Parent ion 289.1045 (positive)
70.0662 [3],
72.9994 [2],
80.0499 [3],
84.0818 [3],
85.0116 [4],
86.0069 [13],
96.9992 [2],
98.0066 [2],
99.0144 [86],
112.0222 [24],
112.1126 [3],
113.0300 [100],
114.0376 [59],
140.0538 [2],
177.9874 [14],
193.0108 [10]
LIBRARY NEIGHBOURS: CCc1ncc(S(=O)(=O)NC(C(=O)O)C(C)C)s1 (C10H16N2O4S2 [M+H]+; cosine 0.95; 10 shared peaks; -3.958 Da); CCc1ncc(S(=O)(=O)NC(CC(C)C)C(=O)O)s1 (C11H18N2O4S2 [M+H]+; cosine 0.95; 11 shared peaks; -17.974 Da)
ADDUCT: [M+H]+
FORMULA: C12H20N2O2S2
PRECURSOR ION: C12H21N2O2S2+
FRAGMENTS: 114.0376 C5H8NS+, 113.0300 C5H7NS+, 112.0222 C5H6NS+, 99.0144 C4H5NS+, 86.0069 C3H4NS+
RDBE: 4
SMILES: CCc1ncc(S(=O)(=O)N2CCCCC(C)C2)s1
INSTRUMENT: Bruker timsTOF Pro 2
COLLISION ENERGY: 60 eV
CCS: 168.4
